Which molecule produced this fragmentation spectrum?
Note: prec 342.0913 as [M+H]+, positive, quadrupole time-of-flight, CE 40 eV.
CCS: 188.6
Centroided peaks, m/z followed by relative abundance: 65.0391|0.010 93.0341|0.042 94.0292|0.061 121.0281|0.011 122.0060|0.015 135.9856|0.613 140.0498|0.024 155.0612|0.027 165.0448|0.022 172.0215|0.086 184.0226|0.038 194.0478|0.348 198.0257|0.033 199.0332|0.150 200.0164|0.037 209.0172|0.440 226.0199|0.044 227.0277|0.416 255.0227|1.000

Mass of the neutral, [M+H]+ basis: 342.0913 - 1.0073 = 341.0840 Da
Accurate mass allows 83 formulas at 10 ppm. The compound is C17H15N3O3S (+1.8 ppm, 12 rings plus double bonds).
Consistent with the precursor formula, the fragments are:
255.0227 C13H7N2O2S+, loss of morpholine (C4H9NO)
227.0277 C12H7N2OS+, loss of C5H9NO2
226.0199 C12H6N2OS+, loss of C5H10NO2
209.0172 C12H5N2S+, loss of C5H11NO3
199.0332 C11H7N2S+, loss of C6H9NO3
184.0226 C11H6NS+, loss of C6H10N2O3
172.0215 C10H6NS+, loss of C7H10N2O3
135.9856 C6H2NOS+, loss of C11H14N2O2
94.0292 C5H4NO+, loss of C12H12N2O2S
Fragment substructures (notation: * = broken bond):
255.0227 *C(=O)c1cccc(NC(=O)c2ccc(C#N)s2)c1
227.0277 *c1cccc(NC(=O)c2ccc(C#N)s2)c1
226.0199 *c1cccc(NC(=O)c2ccc(C#N)s2)c1
135.9856 *C(=O)c1ccc(C#N)s1
The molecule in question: 5-cyano-N-[3-(morpholine-4-carbonyl)phenyl]thiophene-2-carboxamide (C17H15N3O3S), SMILES N#Cc1ccc(C(=O)Nc2cccc(C(=O)N3CCOCC3)c2)s1.
